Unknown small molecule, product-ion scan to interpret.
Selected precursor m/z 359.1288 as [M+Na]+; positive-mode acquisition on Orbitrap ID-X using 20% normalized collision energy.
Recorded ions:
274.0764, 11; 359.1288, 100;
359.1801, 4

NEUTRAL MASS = 336.1398
FORMULA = C16H18F2N4O2
RDBE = 9
NAME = 2-[3-(2,4-DIFLUOROPHENYL)-1,2,4-OXADIAZOL-5-YL]-N-(PROPAN-2-YL)PYRROLIDINE-1-CARBOXAMIDE
SMILES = CC(C)NC(=O)N1CCCC1c1nc(-c2ccc(F)cc2F)no1
